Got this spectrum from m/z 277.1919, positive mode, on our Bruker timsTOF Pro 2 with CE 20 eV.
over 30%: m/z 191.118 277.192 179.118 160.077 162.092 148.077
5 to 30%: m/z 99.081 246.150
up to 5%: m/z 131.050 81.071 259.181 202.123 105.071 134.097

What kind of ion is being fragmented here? [M+H]+. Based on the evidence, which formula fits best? C16H24N2O2. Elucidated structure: CNC(=O)c1cccc(CCNC2CCOCC2C)c1. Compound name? N-methyl-3-{2-[(3-methyloxan-4-yl)amino]ethyl}benzamide.
